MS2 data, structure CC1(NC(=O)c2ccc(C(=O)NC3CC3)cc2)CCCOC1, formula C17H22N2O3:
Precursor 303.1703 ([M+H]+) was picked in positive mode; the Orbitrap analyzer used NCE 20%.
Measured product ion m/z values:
dominant (> 30 %): 303.1703 [C17H23N2O3+], 205.0971 [C11H13N2O2+], 99.0803 [C6H11O+], 188.0706 [C11H10NO2+], 148.0392 [C8H6NO2+]
intermediate (5–30 %): 246.1125 [C14H16NO3+], 57.0335 [C3H5O+]
